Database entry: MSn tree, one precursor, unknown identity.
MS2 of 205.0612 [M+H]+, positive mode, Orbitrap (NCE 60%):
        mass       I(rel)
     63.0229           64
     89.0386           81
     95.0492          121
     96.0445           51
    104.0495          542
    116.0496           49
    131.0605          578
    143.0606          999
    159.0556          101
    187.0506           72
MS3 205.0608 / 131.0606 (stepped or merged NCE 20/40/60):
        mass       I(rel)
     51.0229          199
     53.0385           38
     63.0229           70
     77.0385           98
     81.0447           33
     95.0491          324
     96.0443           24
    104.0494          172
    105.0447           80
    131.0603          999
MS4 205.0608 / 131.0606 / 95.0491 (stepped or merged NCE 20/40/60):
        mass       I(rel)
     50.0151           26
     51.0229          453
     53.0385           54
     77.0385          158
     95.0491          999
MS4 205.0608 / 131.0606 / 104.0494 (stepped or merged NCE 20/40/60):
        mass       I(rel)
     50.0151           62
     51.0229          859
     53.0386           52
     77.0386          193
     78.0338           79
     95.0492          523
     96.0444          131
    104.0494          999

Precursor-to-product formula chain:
C10H9N2O3+, minus C2H2O3 gives C8H7N2+, minus CHN gives C7H6N+
Formula: C10H8N2O3
Smiles: c1cc(-n2ccnc2)cc(C(=O)O)c1O
